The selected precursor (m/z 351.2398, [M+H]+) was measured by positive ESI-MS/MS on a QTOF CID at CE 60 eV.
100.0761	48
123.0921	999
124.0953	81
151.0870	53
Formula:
C18H30N4O3
Key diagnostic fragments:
100.0761 = methylene-morpholinium
Resolved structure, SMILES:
Cc1nn(C)c(C)c1CC(=O)NCC(C1CCOC1)N1CCOCC1
Structure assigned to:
N-[2-(morpholin-4-yl)-2-(oxolan-3-yl)ethyl]-2-(1,3,5-trimethyl-1H-pyrazol-4-yl)acetamide
